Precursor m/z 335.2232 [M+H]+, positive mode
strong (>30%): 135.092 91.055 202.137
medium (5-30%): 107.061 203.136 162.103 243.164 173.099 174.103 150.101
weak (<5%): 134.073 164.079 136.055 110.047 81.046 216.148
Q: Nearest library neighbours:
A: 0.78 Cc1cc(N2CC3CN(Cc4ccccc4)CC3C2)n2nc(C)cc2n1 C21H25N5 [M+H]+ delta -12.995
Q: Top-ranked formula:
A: C21H26N4
Q: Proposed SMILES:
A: c1ccc(CN2CC3CN(c4ncnc5c4CCCC5)CC3C2)cc1
Q: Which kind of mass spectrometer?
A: Bruker timsTOF Pro 2
Q: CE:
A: 60 eV
Q: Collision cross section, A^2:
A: 176.9
